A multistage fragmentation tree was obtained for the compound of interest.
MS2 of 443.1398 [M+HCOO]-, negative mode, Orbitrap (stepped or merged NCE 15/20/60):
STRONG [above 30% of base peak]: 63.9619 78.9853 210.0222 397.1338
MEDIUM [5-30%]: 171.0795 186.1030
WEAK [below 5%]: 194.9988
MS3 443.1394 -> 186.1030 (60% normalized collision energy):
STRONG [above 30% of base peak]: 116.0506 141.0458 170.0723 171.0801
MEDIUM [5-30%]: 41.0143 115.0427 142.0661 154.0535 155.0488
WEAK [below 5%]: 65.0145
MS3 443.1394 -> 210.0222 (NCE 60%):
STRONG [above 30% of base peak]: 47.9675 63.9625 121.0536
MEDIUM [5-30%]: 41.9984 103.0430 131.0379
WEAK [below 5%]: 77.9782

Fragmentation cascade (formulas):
C21H23N4O5S- -(C10H11NO5S)-> C11H12N3-
C21H23N4O5S- -(C12H15N3O2)-> C9H8NO3S-
Q: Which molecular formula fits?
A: C20H22N4O3S
Q: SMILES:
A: Cc1nn(C)c(NC(=O)Nc2ccc(CS(C)(=O)=O)cc2)c1-c1ccccc1
